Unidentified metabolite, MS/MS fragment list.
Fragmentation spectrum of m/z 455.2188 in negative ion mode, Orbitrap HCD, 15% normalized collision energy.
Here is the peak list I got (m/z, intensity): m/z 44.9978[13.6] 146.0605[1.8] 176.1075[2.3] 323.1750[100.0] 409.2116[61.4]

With [M+HCOO]- as the ion type, we get M = 455.2188 - 44.9982 = 410.2206.
The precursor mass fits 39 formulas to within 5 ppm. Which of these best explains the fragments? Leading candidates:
C24H30N2O4 +0.1 ppm, 100%
C19H31ClN6O2 +2.2 ppm, 100%
C17H27F5N6 -2.8 ppm, 100%
In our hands C24H30N2O4 and C17H27F5N6 covered the product ions equally; we went with C24H30N2O4 (+0.1 ppm, RDBE 11).
Formulas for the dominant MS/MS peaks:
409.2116 C24H29N2O4-, loss of formic acid from the adduct (CH2O2)
323.1750 C20H23N2O2-, loss of C5H8O4
44.9978 CHO2-, loss of C24H30N2O4
Structural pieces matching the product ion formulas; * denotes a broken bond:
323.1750 *NC(=O)C(Cc1ccccc1)NC(=O)c1ccc(C(C)(C)C)cc1
The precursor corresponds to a C24H30N2O4 species with structure COC(=O)CCNC(=O)C(Cc1ccccc1)NC(=O)c1ccc(C(C)(C)C)cc1.
